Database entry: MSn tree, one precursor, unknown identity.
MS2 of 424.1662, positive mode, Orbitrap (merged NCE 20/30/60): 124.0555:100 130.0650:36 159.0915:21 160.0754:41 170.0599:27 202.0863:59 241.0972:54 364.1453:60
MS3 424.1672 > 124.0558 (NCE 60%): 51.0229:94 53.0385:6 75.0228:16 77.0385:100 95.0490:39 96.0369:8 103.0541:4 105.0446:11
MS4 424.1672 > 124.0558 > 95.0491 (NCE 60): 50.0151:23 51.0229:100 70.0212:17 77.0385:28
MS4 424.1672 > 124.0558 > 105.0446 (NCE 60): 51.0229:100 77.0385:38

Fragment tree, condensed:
C23H23FN3O4+ -(C16H16N2O4)-> C7H7FN+
1. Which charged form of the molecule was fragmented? [M+H]+
2. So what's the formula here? C23H22FN3O4
3. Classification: Organic acids and derivatives > Peptidomimetics > Hybrid peptides
4. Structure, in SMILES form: COC(=O)C(Cc1c[nH]c2ccccc12)NC(=O)C1CC(=O)N(c2ccccc2F)C1
5. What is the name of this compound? EiM08-09419
